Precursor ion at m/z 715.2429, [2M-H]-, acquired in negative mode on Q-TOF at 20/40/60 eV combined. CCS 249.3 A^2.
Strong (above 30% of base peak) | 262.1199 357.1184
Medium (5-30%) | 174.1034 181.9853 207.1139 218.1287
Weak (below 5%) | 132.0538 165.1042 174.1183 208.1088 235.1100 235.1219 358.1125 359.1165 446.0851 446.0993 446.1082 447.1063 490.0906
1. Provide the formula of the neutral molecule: C15H17F3N4O3
2. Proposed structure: CC1Cc2c(nn(C)c2C(=O)NCc2cc(C(F)(F)F)no2)C(C)O1
